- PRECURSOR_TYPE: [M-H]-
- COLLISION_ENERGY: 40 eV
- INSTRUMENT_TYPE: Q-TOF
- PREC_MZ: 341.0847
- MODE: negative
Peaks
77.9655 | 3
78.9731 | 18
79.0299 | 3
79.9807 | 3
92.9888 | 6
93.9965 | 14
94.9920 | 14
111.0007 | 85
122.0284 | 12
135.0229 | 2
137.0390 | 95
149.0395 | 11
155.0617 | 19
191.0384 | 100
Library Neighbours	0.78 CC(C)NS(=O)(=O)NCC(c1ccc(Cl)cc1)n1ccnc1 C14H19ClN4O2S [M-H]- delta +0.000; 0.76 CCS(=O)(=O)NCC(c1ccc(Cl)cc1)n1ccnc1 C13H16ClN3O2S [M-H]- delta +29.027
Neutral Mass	342.0917
Candidate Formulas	C14H19ClN4O2S (+0.7 ppm), C10H9F3N10O (+2.0 ppm), C11H17ClF2N4O4 (+3.9 ppm), C12H18ClF3N4S (+7.9 ppm), C9H17ClF2N8S (-9.9 ppm); 102 CHNOPSFCl formulas within 10 ppm
Formula	C14H19ClN4O2S
Fragments	191.0384 C10H8ClN2-; 155.0617 C10H7N2-; 137.0390 C3H9N2O2S-; 111.0007 C6H4Cl-; 78.9731 HNO2S-
Groups	sulfonamide, benzene ring, imidazole, aryl chloride
Smiles	CCCNS(=O)(=O)NCC(c1ccc(Cl)cc1)n1ccnc1
